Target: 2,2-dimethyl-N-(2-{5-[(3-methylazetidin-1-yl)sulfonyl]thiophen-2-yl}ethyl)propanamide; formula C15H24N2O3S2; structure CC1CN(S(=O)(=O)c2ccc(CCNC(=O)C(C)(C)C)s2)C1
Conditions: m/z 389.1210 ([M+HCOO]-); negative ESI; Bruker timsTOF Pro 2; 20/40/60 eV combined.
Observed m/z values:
strong (>30%): 343.113 [C15H23N2O3S2-] 230.030 [C9H12NO2S2-] 134.027 [C4H8NO2S-]
medium (5-30%): 389.125 134.035 63.962 [O2S-]
Ion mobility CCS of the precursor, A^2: 185.4
